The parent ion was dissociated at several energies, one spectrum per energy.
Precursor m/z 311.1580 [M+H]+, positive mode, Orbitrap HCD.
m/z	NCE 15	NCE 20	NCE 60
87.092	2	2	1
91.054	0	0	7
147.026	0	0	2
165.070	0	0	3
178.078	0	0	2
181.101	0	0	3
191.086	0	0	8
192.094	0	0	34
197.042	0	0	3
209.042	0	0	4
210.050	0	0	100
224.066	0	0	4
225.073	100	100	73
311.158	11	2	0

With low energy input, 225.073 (C15H13S+) is the prominent product ion; with high energy input, 210.050 (C14H10S+) is.
1. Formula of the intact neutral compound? C19H22N2S
2. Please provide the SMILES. Cc1cccc2c1Sc1ccccc1CC2N1CCNCC1
